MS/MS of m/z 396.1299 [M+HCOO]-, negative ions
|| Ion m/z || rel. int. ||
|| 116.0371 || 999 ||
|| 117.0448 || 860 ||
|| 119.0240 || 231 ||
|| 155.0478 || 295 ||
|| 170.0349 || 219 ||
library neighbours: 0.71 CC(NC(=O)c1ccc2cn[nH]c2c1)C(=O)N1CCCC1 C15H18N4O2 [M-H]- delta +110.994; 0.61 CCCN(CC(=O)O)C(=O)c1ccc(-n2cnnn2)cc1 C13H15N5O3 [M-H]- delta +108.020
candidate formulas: C15H23F2NO4S (+0.3 ppm), C13H26ClN5S2 (-0.3 ppm), C12H24F3NO5S (-2.9 ppm), C18H17N5O3 (-4.1 ppm); 35 CHNOPSFCl formulas within 5 ppm
formula: C18H17N5O3
smiles: COC(=O)C(Cc1ccccc1)NC(=O)c1cccc(-n2cnnn2)c1
instrument: Orbitrap ID-X
collision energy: NCE 60
